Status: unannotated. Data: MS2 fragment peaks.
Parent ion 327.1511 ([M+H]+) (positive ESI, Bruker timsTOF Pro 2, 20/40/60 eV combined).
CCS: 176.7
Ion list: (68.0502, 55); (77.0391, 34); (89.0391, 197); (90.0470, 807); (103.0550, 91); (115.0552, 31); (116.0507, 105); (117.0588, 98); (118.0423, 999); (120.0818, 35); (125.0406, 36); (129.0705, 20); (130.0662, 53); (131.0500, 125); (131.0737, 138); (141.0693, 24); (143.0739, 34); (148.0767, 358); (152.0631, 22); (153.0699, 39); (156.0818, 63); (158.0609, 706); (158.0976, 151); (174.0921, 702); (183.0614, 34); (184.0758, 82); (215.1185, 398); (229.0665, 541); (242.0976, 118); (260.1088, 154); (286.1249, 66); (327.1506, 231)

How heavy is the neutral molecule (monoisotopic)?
326.1431
Which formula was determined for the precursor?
C19H20FN2O2+
MS2 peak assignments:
260.1088 C15H15FNO2+; 229.0665 C14H10FO2+; 89.0391 C7H5+
Peak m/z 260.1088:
C15H15FNO2+
Interpret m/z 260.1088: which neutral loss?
C4H5N
Which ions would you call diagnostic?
77.0391 = phenyl
Formula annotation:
C19H19FN2O2
In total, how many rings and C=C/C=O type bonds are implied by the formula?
11
What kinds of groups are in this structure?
amide, nitrile, benzene ring, aryl fluoride
Output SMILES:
CC(CC#N)N(C)C(=O)c1cccc(COc2cccc(F)c2)c1
Record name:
N-(1-cyanopropan-2-yl)-3-[(3-fluorophenoxy)methyl]-N-methylbenzamide
